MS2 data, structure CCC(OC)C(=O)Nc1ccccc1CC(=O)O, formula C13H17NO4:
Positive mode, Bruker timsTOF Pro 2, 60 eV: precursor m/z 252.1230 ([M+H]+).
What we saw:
134.0612=24|132.0453=67|117.0578=24|106.0662=100|104.0506=35|79.0552=26|77.0397=70|73.0656=30
CCS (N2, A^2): 153.5
